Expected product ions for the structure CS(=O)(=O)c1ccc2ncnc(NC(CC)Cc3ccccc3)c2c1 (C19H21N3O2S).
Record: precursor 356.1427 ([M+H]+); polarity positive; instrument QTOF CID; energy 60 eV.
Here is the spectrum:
#m/z (Th),INTENSITY,Ion
145.064,1.00,
91.055,0.43,C7H7+
118.053,0.22,
224.048,0.05,C9H10N3O2S+
144.057,0.03,C8H6N3+
133.064,0.02,
Ion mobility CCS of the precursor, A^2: 184.4
